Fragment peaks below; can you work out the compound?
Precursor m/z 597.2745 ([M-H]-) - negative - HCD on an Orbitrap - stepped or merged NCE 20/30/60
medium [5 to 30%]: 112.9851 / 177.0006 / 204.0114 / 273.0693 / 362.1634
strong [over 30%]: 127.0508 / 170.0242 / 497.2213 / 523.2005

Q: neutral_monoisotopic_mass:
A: 598.2825
Q: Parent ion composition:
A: C31H41N4O6S-
Q: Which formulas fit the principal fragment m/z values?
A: 523.2005 C27H31N4O5S-, 497.2213 C26H33N4O4S-, 273.0693 C14H13N2O2S-, 127.0508 C5H7N2O2-
Q: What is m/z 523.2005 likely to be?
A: C27H31N4O5S-
Q: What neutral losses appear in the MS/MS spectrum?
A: C5H8O2 (C5H8O2 (Boc group as isobutene + CO2)) to 497.2213
Q: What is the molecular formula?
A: C31H42N4O6S
Q: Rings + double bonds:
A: 13
Q: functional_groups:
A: amide; ketone; phenol; carbamate; benzene ring; pyrrolidine; thiazole
Q: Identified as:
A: cIAP1 ligand 1
Q: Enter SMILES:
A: O=C(OC(C)(C)C)N(C)C(C)C(=O)NC(C(=O)N1CCCC1c1nc(C(=O)c2cccc(O)c2)cs1)C1CCCCC1
